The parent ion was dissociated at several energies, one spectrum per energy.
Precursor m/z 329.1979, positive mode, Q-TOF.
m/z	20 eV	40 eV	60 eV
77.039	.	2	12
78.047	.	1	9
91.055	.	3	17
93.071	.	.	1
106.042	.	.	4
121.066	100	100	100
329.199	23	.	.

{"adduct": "[M+H]+", "fragments": "121.066 C8H9O+, 91.055 C7H7+, 77.039 C6H5+", "formula": "C18H24N4O2", "smiles": "o1c(C2CC2)nnc1N1CCCN(Cc2ccc(OC)cc2)CC1"}
